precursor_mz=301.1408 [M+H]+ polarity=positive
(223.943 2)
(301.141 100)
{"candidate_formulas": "C14H16N6O2 (+0.2 ppm), C10H21FN2O7 (+0.8 ppm), C13H26ClFO2S (+3.1 ppm), C19H21FS (-4.3 ppm), C13H20N2O6 (+4.6 ppm); 19 CHNOPSFCl formulas within 5 ppm", "formula": "C14H16N6O2", "precursor_ion": "C14H17N6O2+", "instrument": "Orbitrap ID-X", "collision_energy": "20% (normalized)"}
